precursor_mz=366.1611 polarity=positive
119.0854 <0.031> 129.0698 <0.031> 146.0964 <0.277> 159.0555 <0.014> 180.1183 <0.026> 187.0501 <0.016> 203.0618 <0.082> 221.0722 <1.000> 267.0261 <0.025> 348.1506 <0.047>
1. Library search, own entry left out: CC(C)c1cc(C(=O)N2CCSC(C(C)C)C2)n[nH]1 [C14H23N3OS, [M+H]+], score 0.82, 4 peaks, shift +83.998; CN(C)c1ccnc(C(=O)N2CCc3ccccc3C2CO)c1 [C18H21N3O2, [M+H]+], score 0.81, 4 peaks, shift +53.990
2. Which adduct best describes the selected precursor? [M+H]+
3. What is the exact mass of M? 365.1540
4. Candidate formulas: C21H20FN3O2 (-0.4 ppm), C11H26F3N5OS2 (+2.0 ppm), C14H20FN9S (-2.2 ppm); 34 CHNOPSFCl formulas within 5 ppm
5. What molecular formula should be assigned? C21H20FN3O2
6. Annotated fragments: 348.1506 C21H19FN3O+; 203.0618 C11H8FN2O+; 146.0964 C10H12N+
7. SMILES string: Cc1cc(F)ccc1-n1ccc(C(=O)N2CCc3ccccc3C2CO)n1
8. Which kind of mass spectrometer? Orbitrap ID-X
9. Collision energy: NCE 30
